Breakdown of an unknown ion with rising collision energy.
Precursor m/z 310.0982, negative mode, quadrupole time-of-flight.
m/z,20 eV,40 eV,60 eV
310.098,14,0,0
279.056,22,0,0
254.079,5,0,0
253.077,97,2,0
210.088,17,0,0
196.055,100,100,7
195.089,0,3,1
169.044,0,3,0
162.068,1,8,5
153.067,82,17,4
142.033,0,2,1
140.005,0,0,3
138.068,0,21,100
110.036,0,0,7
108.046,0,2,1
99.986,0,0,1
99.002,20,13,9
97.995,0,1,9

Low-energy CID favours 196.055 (C8H10N3OS-), whereas high-energy CID favours 138.068 (C6H8N3O-).
{"adduct": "[M-H]-", "formula": "C12H17N5O3S", "smiles": "CNC(=O)NCC(=O)N1CCCC1C(=O)Nc1nccs1"}
